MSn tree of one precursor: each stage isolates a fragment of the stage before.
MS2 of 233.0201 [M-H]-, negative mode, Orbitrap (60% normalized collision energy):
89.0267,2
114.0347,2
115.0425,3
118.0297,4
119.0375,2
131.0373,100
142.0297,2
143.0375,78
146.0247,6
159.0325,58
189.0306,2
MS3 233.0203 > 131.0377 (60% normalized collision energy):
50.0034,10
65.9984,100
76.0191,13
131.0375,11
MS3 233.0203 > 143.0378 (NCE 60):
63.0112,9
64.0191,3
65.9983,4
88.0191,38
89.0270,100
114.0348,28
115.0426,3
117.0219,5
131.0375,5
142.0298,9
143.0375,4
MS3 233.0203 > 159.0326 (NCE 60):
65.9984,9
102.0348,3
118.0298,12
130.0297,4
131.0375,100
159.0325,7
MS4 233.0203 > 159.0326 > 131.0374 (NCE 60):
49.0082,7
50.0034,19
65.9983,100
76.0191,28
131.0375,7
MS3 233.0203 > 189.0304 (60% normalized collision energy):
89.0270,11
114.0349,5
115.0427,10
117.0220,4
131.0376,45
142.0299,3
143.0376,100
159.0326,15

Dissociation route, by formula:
C10H5N2O5- -(CNO4)-> C9H5NO-
C10H5N2O5- -(CNO3)-> C9H5NO2- -(CO)-> C8H5NO-
C10H5N2O5- -(CO2)-> C9H5N2O3-
{"formula": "C10H6N2O5", "class": "Organoheterocyclic compounds > Quinolines and derivatives > Quinoline carboxylic acids", "smiles": "O=C(O)c1c[nH]c2c([N+](=O)[O-])cccc2c1=O"}
